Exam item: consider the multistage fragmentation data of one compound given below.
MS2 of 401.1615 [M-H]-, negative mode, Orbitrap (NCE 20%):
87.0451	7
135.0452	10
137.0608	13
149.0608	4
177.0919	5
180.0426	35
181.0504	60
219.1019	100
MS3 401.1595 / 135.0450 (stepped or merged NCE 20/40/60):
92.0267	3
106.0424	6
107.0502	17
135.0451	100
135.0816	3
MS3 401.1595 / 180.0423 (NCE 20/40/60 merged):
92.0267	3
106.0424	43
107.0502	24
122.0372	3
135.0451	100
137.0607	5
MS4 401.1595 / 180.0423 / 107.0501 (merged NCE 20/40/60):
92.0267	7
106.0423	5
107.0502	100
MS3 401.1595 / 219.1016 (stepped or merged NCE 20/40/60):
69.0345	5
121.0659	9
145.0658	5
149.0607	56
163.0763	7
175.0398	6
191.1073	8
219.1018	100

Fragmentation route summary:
C22H25O7-, minus C14H18O5 gives C8H7O2-
C22H25O7-, minus C13H17O3 gives C9H8O4-, minus C2HO3 gives C7H7O-
C22H25O7-, minus C9H10O4 gives C13H15O3-
1. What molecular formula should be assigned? C22H26O7
2. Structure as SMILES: O1CC2=C(C=C1CCC)CC(O)C(C)(OC(=O)c1c(C)cc(OC)cc1O)C2=O
